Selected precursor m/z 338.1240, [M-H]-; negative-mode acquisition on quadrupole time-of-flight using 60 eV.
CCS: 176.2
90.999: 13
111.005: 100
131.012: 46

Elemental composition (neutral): C15H16F3N5O. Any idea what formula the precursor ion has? C15H15F3N5O-. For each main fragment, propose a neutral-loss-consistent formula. 131.012 C6H2F3-; 111.005 C6HF2-; 90.999 C6F-. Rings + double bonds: 9. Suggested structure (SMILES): CN(Cc1cc(F)c(F)c(F)c1)C(=O)Nc1cncnc1N(C)C.
